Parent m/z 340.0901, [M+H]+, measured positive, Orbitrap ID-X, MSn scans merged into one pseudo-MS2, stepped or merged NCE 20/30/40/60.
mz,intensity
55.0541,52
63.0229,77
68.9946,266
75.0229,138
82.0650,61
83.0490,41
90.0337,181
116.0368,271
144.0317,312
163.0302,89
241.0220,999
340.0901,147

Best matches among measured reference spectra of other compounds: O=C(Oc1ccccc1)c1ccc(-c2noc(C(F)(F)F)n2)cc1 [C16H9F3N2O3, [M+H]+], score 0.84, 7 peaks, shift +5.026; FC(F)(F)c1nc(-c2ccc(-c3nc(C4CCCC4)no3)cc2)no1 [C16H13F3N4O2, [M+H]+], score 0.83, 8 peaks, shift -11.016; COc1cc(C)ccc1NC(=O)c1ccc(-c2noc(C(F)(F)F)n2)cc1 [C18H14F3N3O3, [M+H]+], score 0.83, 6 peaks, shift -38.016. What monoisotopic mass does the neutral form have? 339.0831. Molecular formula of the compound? C15H12F3N3O3. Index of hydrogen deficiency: 10. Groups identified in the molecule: amide; benzene ring; morpholine; trifluoromethyl. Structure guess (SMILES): O=C(c1cccc(-c2noc(C(F)(F)F)n2)c1)N1C2COCC1C2.
